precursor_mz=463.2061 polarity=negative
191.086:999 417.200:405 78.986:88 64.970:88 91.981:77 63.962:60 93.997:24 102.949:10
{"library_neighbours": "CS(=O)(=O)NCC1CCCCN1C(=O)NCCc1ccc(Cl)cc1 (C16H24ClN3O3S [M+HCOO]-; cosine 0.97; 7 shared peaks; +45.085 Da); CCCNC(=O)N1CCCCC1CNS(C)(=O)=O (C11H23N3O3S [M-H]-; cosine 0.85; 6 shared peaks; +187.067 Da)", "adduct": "[M+HCOO]-", "formula": "C18H34N4O3S2", "groups": "tertiary amine; sulfonamide; urea; thioether; piperidine", "smiles": "C1CCN(C(=O)NCC2(N3CCSCC3)CCCC2)C(CNS(C)(=O)=O)C1", "instrument": "Orbitrap ID-X, MSn scans merged into one pseudo-MS2", "collision_energy": "merged NCE 15/20/40/60"}
